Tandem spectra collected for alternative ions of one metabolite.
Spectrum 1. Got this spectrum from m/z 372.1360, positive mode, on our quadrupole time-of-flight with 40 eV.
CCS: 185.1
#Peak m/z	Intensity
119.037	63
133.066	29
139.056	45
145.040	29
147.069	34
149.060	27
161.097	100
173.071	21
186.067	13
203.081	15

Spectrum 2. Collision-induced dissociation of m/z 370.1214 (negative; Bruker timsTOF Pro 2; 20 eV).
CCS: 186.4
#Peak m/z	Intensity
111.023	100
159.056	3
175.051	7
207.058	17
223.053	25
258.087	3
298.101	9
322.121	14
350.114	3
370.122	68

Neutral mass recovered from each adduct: 371.1287 from 372.1360 as [M+H]+, 371.1287 from 370.1214 as [M-H]-.
FORMULA	C19H18FN3O4
FRAGMENTS	from the [M+H]+ precursor, 186.067 C10H8N3O+, 173.071 C10H9N2O+, 139.056 C8H8FO+
SMILES	CCOc1ccc(-c2nonc2NC(=O)C(C)Oc2ccccc2F)cc1
NAME	N-[4-(4-ethoxyphenyl)-1,2,5-oxadiazol-3-yl]-2-(2-fluorophenoxy)propanamide
